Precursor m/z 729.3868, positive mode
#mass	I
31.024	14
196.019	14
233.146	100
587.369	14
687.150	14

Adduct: [2M+H]+
Formula: C21H24N4O2
Smiles: O=C(NC1CCN(C(=O)CCc2ccccc2)C1)c1cncnc1C1CC1
Instrument: Bruker timsTOF Pro 2
Collision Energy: 60 eV
Ccs: 248.2
